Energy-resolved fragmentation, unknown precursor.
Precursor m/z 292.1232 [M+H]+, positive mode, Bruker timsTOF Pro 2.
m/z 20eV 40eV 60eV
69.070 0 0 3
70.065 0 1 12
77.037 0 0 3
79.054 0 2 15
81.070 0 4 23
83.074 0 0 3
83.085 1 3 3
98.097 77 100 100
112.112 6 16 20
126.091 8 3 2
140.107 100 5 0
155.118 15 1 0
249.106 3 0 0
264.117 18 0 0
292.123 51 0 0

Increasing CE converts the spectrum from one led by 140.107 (C8H14NO+) to one led by 98.097 (C6H12N+).
What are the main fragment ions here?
140.107 C8H14NO+, 112.112 C7H14N+, 98.097 C6H12N+, 81.070 C6H9+, 79.054 C6H7+, 70.065 C4H8N+
Proposed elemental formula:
C13H17N5OS
Assigned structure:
O=C(Cn1nnc(-c2cccs2)n1)N1CCCCCC1
